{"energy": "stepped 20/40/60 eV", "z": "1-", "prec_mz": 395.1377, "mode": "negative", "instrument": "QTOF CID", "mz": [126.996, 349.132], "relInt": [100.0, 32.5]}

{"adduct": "[M+HCOO]-", "formula": "C18H23ClN2O3", "fragments": "349.132 C18H22ClN2O3-; 126.996 C6H4ClO-", "neutral_losses": "CH2O2 (formic acid from the adduct) to 349.132", "smiles": "O=C(C1CC1)N1CCC(NC(=O)CCOc2ccc(Cl)cc2)CC1"}
